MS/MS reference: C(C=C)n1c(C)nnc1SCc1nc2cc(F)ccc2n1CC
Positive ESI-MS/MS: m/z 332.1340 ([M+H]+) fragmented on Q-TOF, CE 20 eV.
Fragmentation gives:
intense [> 30 %]: 177.0829 [C10H10FN2+]
moderate [5–30 %]: 124.0875 [C6H10N3+],209.0549 [C10H10FN2S+],332.1347 [C16H19FN5S+]
CCS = 176.9
